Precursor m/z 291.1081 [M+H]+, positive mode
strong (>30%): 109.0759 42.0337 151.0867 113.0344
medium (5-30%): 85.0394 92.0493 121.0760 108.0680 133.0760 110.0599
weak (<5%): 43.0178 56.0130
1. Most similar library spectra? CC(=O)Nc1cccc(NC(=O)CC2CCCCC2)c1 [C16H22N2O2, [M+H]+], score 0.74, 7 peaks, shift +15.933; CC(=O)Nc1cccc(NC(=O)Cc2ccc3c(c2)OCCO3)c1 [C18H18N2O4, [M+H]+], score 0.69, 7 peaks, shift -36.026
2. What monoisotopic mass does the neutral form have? 290.1015
3. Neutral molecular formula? C13H14N4O4
4. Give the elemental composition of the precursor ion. C13H15N4O4+
5. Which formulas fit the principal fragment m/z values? 151.0867 C8H11N2O+, 113.0344 C4H5N2O2+, 109.0759 C6H9N2+, 85.0394 C3H5N2O+, 42.0337 C2H4N+
6. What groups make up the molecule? amide; imide; urea; benzene ring
7. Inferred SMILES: CC(=O)Nc1ccc(NC(=O)CN2CC(=O)NC2=O)cc1
8. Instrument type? Orbitrap ID-X
9. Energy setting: NCE 60%
